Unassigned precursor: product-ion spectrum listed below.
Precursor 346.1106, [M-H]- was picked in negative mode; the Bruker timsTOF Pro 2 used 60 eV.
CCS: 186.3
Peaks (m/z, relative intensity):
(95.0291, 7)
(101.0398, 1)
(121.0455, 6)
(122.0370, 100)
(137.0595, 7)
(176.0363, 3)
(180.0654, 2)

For [M-H]- the neutral molecule weighs 346.1106 + 1.0073 = 347.1179.
Of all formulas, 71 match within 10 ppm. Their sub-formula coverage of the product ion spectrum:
C15H19F2NO6 -0.5 ppm, 100%
C11H16ClF2N9 -1.9 ppm, 100%
C18H18FNO5 +2.8 ppm, 100%
C14H17N7O2S +4.1 ppm, 100%
C16H15F2N5O2 -4.3 ppm, 100%
Although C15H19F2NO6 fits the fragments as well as C18H18FNO5 does, the formula is C18H18FNO5 (+2.8 ppm, RDBE 10).
Peak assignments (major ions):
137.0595 C8H9O2-, loss of C10H8FNO3
122.0370 C7H6O2-, loss of C11H11FNO3
121.0455 C8H6F-, loss of C10H11NO5
95.0291 C6H4F-, loss of C12H13NO5
So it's COc1cc(OC)cc(C(=O)NC(CC(=O)O)c2ccc(F)cc2)c1, which fits C18H18FNO5.
